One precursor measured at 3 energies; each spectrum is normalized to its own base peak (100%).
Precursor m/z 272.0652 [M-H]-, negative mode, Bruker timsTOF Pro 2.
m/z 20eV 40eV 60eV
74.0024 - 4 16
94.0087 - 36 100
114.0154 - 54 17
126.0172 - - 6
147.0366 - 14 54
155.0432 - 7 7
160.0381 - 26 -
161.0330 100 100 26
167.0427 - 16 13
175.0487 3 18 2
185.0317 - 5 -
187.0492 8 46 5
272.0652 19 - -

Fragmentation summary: 187.0492 C8H6F3N2-; 175.0487 C7H6F3N2-; 167.0427 C8H5F2N2-; 161.0330 C6H4F3N2-; 160.0381 C7H5F3N-; 147.0366 C8H4FN2-; 74.0024 C5N-
Provide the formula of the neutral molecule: C11H10F3N3O2
SMILES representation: c1(NC2CC(=O)N(C)C2=O)ccc(C(F)(F)F)cn1
Compound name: 1-methyl-3-{[5-(trifluoromethyl)pyridin-2-yl]amino}pyrrolidine-2,5-dione
